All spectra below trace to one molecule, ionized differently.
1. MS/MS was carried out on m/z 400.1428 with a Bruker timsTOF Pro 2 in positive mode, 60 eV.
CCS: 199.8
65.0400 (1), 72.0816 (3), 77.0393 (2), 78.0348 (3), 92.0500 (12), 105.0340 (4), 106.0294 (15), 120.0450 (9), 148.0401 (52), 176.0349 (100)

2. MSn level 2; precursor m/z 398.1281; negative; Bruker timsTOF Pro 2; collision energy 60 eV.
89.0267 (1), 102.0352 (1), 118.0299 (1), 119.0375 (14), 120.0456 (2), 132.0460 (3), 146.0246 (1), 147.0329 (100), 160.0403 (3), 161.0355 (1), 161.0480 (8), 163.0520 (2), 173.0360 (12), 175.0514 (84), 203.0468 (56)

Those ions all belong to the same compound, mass 399.1355 from 400.1428 as [M+H]+; 399.1354 from 398.1281 as [M-H]-.
FORMULA: C21H22ClN3O3
FRAGMENTS: from the [M-H]- precursor, 203.0468 C10H7N2O3-, 175.0514 C9H7N2O2-, 173.0360 C9H5N2O2-
NAME: N-[2-(3-chlorophenyl)-2-(pyrrolidin-1-yl)ethyl]-3-oxo-3,4-dihydro-2H-1,4-benzoxazine-7-carboxamide
SMILES: C1(=O)COc2cc(C(=O)NCC(c3cccc(Cl)c3)N3CCCC3)ccc2N1
